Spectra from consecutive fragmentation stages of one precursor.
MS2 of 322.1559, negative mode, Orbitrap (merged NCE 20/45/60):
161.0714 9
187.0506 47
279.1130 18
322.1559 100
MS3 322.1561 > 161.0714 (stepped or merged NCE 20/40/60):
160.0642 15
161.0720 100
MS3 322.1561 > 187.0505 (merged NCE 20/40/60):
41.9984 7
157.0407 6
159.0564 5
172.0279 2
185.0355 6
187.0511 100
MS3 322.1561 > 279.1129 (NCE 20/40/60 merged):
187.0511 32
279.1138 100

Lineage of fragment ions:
C19H20N3O2- -(C10H11NO)-> C9H9N2O-
C19H20N3O2- -(C9H13N)-> C10H7N2O2-
C19H20N3O2- -(C2H5N)-> C17H15N2O2-
Q: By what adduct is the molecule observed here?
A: [M-H]-
Q: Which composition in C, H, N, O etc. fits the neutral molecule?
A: C19H21N3O2
Q: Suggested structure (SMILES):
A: CNCCc1ccccc1C(=O)Nc1ccc2c(c1)CCC(=O)N2
